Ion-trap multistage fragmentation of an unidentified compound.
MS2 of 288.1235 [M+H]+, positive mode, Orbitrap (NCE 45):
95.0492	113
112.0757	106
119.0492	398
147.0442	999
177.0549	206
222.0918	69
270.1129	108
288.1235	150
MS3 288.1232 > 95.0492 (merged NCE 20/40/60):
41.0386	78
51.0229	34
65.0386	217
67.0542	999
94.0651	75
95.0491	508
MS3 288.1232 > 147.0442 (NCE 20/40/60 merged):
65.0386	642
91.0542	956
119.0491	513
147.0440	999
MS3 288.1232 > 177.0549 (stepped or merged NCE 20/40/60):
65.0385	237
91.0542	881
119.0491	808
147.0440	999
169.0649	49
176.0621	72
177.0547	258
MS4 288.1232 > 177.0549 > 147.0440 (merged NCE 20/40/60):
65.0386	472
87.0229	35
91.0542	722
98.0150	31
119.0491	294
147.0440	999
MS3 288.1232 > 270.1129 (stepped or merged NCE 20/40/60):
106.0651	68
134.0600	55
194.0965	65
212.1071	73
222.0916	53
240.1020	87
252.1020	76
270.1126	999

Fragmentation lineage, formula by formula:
C16H18NO4+ -(C10H11NO3)-> C6H7O+
C16H18NO4+ -(C7H11NO2)-> C9H7O2+
C16H18NO4+ -(C6H9NO)-> C10H9O3+ -(CH2O)-> C9H7O2+
C16H18NO4+ -(H2O)-> C16H16NO3+
formula: C16H17NO4
class: Lycorine-type amaryllidaceae alkaloids
name: lycorine
smiles: OC1C=C2CCN3Cc4cc5c(cc4C(C1O)C23)OCO5
main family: Amaryllidaceae
